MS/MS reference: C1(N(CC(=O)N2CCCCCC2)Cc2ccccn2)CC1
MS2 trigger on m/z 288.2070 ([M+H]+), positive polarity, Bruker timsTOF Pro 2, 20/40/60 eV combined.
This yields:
#Ion m/z;norm. int.
288.207;58
189.103;11
163.124;4
161.109;100
146.085;2
134.097;5
133.079;3
132.082;7
130.066;2
120.082;6
119.062;7
118.066;3
117.058;5
106.066;2
92.050;33
